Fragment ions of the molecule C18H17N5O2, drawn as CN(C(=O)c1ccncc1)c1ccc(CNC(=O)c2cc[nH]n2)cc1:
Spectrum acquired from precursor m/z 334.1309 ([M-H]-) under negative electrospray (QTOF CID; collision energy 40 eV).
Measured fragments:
LARGE, > 30 %: m/z 211.086
MEDIUM, 5–30 %: m/z 67.031, 145.042
Ion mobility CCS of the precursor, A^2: 188.4
